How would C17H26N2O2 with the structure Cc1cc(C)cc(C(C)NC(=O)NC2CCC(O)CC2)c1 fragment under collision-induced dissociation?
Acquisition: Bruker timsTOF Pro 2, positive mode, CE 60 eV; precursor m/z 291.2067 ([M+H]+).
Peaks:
large (above 30% of base peak): 91.0545 [C7H7+]; 105.0702 [C8H9+]; 115.0546 [C9H7+]; 117.0702 [C9H9+]; 118.0781 [C9H10+]; 131.0864 [C10H11+]; 133.1016 [C10H13+]
medium (5-30%): 77.0389 [C6H5+]; 79.0546 [C6H7+]; 81.0705 [C6H9+]; 93.0703 [C7H9+]; 103.0546 [C8H7+]
